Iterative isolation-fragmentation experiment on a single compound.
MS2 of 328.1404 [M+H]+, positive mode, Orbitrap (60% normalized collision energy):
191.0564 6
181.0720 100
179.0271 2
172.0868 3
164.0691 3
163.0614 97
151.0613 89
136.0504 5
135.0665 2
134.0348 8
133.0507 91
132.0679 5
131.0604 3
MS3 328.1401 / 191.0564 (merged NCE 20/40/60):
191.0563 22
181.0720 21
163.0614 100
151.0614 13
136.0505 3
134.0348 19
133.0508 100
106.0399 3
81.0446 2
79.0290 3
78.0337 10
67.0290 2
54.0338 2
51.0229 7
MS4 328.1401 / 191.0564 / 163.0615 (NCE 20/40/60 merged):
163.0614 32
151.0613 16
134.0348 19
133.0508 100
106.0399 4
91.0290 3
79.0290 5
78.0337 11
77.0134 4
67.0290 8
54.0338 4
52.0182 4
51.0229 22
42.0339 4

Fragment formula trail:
C16H18N5O3+, minus C8H11NO gives C8H7N4O2+, minus CO gives C7H7N4O+
Question: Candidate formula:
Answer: C16H17N5O3
Question: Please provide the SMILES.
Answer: CCOc1ccccc1NC(=O)Cn1cnc2c(cnn2C)c1=O
